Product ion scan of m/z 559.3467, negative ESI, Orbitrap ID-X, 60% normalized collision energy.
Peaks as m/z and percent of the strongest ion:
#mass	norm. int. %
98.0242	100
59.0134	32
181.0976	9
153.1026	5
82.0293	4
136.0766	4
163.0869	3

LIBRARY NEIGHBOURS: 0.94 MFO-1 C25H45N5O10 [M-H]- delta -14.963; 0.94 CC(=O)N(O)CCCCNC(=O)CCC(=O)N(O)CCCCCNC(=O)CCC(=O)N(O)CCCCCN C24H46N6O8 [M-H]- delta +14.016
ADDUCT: [M-H]-
CANDIDATE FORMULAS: C31H46F2N4O3 (+0.3 ppm), C25H48N6O8 (+1.1 ppm), C34H53FOS2 (+3.2 ppm), C25H48F4N4O5 (-3.8 ppm); 91 CHNOPSFCl formulas within 5 ppm
FORMULA: C25H48N6O8
CLASS: Carboxylic acid derivatives
SMILES: CC(=O)N(O)CCCCCNC(=O)CCC(=O)N(O)CCCCCNC(=O)CCC(=O)N(O)CCCCCN
NAME: deferoxamine
